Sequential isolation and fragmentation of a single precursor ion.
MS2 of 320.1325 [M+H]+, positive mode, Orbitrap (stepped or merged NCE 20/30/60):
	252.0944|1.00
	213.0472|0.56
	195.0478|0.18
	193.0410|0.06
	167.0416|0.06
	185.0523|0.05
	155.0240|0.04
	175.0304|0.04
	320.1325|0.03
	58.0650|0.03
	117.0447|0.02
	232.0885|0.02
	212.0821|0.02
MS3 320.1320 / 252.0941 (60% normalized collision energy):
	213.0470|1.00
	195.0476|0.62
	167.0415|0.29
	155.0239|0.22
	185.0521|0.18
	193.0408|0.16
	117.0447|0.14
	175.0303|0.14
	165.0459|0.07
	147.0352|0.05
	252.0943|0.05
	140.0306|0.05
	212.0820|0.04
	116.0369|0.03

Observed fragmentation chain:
C15H16F2N5O+, minus C3H4N2 gives C12H12F2N3O+
1. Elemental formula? C15H15F2N5O
2. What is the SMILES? CN(CCn1cccn1)C(=O)c1cccc2[nH]c(C(F)F)nc12
